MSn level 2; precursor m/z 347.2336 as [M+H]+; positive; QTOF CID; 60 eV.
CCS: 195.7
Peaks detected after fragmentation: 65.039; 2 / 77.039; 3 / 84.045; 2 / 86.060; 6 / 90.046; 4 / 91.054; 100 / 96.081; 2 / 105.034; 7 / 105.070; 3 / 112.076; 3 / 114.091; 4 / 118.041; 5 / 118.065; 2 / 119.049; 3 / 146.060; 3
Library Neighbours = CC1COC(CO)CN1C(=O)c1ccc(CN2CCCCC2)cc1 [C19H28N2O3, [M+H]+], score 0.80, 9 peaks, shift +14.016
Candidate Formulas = C20H30N2O3 (+2.0 ppm), C15H31ClN6O (+4.4 ppm), C18H27FN6 (-5.2 ppm), C25H30O (-9.7 ppm); 20 CHNOPSFCl formulas within 10 ppm
Formula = C20H30N2O3
Fragments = 118.041 C8H6O+; 114.091 C6H12NO+; 105.034 C7H5O+; 91.054 C7H7+; 90.046 C7H6+; 86.060 C4H8NO+; 77.039 C6H5+
Groups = amide; alcohol; tertiary amine; benzene ring; piperidine
Smiles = CC1CN(C(=O)c2ccc(CN3CCC(CO)CC3)cc2)CCCO1
